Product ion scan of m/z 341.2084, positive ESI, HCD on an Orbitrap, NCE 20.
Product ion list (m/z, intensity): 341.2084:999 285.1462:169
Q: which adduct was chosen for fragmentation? [M+H]+
Monoisotopic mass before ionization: 340.2012
Candidate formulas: C18H24N6O (-0.1 ppm), C10H26ClFN10 (-1.0 ppm), C15H33O6P (-1.0 ppm), C10H28N8O3S (+1.8 ppm), C23H26F2 (+2.5 ppm); 18 CHNOPSFCl formulas within 5 ppm
Q: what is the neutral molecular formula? C18H24N6O
Structure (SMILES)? CCC(C)n1ncc2c(C(=O)Nc3c(C)nn(C)c3C)cc(C)nc21
